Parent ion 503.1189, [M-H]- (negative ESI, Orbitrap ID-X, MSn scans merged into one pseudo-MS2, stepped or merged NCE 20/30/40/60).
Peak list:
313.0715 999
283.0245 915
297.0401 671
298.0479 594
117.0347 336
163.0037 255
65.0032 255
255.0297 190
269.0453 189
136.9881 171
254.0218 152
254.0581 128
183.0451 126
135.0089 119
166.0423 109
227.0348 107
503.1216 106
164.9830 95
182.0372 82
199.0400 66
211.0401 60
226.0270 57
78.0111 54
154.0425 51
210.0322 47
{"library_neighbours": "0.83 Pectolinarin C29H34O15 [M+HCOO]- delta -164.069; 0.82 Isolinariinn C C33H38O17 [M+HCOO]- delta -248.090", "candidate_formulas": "C23H26Cl2N6OS (-0.8 ppm), C24H24O12 (-1.2 ppm), C17H21F5N4O8 (-3.5 ppm); 266 CHNOPSFCl formulas within 5 ppm", "formula": "C24H24O12", "precursor_ion": "C24H23O12-", "class": "Phenylpropanoids and polyketides / Flavonoids", "np_class": "Shikimates and Phenylpropanoids / Flavonoids", "smiles": "O=c1cc(-c2ccc(OC)cc2)oc2cc(OC3OC(C(=O)OC)C(O)C(O)C3O)c(OC)c(O)c12", "name": "Comanthosid A", "reported_from": "Comanthosphace japonica"}
